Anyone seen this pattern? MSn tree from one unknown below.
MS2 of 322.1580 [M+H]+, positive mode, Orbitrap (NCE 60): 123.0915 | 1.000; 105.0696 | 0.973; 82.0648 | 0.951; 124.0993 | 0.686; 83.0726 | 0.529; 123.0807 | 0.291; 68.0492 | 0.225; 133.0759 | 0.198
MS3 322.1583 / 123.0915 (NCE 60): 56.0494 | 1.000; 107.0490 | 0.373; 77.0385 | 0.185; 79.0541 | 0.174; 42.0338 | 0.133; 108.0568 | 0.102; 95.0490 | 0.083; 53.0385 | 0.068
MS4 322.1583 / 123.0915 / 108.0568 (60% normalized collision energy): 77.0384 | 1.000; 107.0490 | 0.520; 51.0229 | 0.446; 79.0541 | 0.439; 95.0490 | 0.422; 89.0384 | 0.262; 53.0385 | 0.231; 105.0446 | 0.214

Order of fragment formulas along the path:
C16H24N3O2S+, minus C9H13NO2S gives C7H11N2+
Question: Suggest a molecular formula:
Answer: C16H23N3O2S
Question: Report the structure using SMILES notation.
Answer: Cc1ccc(C)c(S(=O)(=O)N(C)Cc2c(C)nn(C)c2C)c1
